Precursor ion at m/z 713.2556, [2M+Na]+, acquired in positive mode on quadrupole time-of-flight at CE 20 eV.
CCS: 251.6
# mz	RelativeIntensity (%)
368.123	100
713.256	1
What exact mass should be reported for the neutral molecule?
345.1325
Chemical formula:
C17H19N3O5
Which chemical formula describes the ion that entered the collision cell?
C34H38N6NaO10+
